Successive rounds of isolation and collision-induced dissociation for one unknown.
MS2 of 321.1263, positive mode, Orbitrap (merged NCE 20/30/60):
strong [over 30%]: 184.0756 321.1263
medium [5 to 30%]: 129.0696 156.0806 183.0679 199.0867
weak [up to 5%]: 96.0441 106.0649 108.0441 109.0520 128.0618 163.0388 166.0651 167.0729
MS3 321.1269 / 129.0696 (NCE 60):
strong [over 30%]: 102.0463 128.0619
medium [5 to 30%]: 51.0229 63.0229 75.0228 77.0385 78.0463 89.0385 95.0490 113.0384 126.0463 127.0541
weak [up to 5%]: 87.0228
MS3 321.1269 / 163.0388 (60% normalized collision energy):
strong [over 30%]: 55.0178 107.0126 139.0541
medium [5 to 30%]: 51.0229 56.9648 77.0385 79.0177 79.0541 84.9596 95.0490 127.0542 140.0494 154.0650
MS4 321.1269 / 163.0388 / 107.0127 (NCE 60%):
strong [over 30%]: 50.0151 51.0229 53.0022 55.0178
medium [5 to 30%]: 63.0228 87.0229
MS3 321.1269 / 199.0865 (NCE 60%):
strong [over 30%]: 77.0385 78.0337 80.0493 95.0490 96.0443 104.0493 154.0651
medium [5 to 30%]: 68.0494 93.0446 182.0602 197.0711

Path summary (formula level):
C16H21N2O3S+, minus C4H10O2S gives C12H11N2O+
adduct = [M+H]+
formula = C16H20N2O3S
smiles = c1(Oc2ccccc2)ncccc1CN(C)S(=O)(=O)CCC
name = N-METHYL-N-[(2-PHENOXYPYRIDIN-3-YL)METHYL]PROPANE-1-SULFONAMIDE
